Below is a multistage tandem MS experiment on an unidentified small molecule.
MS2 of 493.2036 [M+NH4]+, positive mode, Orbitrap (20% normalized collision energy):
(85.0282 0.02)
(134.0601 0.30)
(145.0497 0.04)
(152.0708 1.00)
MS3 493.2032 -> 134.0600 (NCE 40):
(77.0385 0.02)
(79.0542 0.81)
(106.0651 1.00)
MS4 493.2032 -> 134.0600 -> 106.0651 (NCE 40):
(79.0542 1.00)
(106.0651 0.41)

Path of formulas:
C20H33N2O12+ -(C12H25NO11)-> C8H8NO+ -(CO)-> C7H8N+
What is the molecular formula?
C20H29NO12
Proposed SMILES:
C1(O)C(COC2OC(CO)C(O)C(O)C2O)OC(OC(C(N)=O)c2ccccc2)C(O)C1O
